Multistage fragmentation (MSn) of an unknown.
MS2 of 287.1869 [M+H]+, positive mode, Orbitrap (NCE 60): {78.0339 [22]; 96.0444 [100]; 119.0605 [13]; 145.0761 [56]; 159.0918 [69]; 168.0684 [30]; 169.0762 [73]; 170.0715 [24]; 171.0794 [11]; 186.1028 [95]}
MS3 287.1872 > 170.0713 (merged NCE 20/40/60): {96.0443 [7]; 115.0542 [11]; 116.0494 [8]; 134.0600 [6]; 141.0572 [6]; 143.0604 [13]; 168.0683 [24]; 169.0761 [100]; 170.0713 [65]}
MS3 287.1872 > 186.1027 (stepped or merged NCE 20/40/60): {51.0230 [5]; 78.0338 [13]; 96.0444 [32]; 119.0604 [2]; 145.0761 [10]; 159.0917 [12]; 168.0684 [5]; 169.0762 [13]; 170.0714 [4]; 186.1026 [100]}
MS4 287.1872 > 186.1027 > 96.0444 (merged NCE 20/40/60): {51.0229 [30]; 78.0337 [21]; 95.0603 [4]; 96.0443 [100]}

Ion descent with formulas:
C16H23N4O+ -(C6H15NO)-> C10H8N3+
C16H23N4O+ -(C5H11NO)-> C11H12N3+
- Provide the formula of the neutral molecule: C16H22N4O
- Structure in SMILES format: Cc1nn(-c2ccccn2)c(C)c1CNCC1CCCO1
